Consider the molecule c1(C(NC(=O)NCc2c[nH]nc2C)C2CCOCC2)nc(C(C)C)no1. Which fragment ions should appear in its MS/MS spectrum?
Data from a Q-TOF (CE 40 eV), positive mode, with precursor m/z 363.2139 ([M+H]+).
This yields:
83.061; 12 (C4H7N2+)
95.061; 100 (C5H7N2+)
97.065; 21 (C6H9O+)
114.092; 23 (C6H12NO+)
138.067; 4 (C6H8N3O+)
CCS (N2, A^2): 187.2
